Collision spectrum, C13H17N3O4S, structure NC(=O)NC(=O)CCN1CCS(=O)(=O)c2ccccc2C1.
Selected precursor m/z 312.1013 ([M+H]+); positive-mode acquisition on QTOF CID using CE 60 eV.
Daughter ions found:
Ion m/z = 77.0380 91.0543 98.0247 105.0709 106.0660 109.0117 132.0799
Abund = 0.25 0.25 0.31 0.28 0.21 1.00 0.54
